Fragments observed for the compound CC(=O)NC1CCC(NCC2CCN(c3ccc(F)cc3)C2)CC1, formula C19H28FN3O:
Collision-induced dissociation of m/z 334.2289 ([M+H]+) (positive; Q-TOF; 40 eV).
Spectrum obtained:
data <- data.frame(mz = c(79.055, 81.071, 98.097, 110.097, 122.041, 124.057, 136.056, 140.108, 150.072, 163.080, 164.088, 169.135, 176.088, 178.103, 195.130, 334.230),
  intensity = c(16, 81, 52, 4, 7, 9, 2, 61, 14, 3, 5, 5, 5, 100, 12, 3))
Collision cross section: 180.5
